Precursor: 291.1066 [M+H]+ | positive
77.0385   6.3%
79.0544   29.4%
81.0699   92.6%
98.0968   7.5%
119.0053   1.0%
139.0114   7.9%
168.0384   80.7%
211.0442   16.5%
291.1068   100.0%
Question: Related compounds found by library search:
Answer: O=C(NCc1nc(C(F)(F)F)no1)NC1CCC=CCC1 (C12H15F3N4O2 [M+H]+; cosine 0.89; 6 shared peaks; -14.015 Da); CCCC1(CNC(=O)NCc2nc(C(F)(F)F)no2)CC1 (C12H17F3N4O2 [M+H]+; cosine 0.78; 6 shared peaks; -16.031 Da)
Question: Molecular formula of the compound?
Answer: C11H13F3N4O2
Question: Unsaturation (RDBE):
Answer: 6
Question: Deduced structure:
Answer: CC1(NC(=O)NCc2nc(C(F)(F)F)no2)CC=CC1
Question: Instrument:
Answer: Bruker timsTOF Pro 2
Question: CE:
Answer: stepped 20/40/60 eV
Question: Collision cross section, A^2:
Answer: 158.1
